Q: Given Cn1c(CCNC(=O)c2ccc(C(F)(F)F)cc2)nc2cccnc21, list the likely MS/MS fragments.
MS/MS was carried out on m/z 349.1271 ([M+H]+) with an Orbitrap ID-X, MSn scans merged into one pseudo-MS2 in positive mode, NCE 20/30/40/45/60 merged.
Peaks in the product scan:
mass/charge:
53.0385,78.0337,80.0493,93.0446,96.0443,107.0602,120.0555,132.0555,134.0711,144.0555,160.0868,349.1263
intensity:
3,8,5,7,6,4,4,7,5,3,100,44
assignment:
-,-,-,-,-,-,C6H6N3+,C7H6N3+,C7H8N3+,C8H6N3+,C9H10N3+,C17H16F3N4O+
